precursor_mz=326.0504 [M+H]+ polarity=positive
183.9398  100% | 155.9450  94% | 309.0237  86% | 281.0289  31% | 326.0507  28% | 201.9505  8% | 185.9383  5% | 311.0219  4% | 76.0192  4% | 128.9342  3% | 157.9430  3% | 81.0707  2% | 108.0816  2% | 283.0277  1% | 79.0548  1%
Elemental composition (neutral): C13H16BrN3O2
Peak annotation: 309.0237 C13H14BrN2O2+; 281.0289 C12H14BrN2O+; 183.9398 C6H3BrNO+; 155.9450 C5H3BrN+; 76.0192 C5H2N+
Which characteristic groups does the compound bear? amide, pyridine, piperidine, aryl bromide
SMILES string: CC1CCC(C(N)=O)CN1C(=O)c1cncc(Br)c1
Instrument: Bruker timsTOF Pro 2
Energy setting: 20/40/60 eV combined
Collision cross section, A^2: 166.8
